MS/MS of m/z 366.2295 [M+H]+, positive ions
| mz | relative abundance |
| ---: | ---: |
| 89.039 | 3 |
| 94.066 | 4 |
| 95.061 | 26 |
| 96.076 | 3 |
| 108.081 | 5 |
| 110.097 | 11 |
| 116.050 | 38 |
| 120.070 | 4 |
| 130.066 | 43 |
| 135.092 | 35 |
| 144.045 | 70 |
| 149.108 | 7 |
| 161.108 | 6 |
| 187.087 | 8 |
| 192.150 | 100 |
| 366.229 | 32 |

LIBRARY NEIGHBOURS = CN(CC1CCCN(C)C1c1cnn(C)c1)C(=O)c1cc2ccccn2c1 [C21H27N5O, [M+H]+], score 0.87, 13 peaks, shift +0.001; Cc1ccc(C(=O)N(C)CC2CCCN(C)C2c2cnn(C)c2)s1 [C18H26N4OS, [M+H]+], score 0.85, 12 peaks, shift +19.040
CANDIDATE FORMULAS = C18H36FNOS2 (0.0 ppm), C21H27N5O (+1.8 ppm), C19H32N3O2P (-2.7 ppm), C18H31N5OS (-7.4 ppm), C15H32ClN5O3 (+7.8 ppm); 24 CHNOPSFCl formulas within 10 ppm
FORMULA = C21H27N5O
SMILES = O=C(c1cccc2cc[nH]c12)N(C)CC1CCCN(C)C1c1cnn(C)c1
NAME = N-methyl-N-{[(2R,3S)-1-methyl-2-(1-methyl-1H-pyrazol-4-yl)piperidin-3-yl]methyl}-1H-indole-7-carboxamide
INSTRUMENT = Bruker timsTOF Pro 2
COLLISION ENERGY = 20/40/60 eV combined
CCS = 191.2
